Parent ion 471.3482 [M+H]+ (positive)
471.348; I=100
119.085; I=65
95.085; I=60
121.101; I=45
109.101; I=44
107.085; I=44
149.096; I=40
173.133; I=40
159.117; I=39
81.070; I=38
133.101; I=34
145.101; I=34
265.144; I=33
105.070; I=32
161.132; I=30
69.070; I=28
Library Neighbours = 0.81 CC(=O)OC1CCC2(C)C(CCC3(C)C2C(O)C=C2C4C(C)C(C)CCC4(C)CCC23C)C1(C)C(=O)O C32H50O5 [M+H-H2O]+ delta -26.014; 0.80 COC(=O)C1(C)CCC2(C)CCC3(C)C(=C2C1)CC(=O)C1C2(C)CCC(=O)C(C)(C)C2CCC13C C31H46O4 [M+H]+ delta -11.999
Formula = C30H46O4
Fragments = 121.101 C9H13+; 119.085 C9H11+; 109.101 C8H13+; 107.085 C8H11+; 95.085 C7H11+
Class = Triterpenoids
Np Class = Terpenoids / Triterpenoids / Ursane and Taraxastane triterpenoids
Smiles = CC1CCC2(C)CCC3(C)C(=CC(=O)C4C5(C)CCC(O)C(C)(C(=O)O)C5CCC43C)C2C1C
Name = 11-Keto-beta-boswellic acid
Reported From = Boswellia serrata, Boswellia sacra, among others
Instrument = Orbitrap ID-X
Collision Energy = stepped or merged NCE 20/45/60
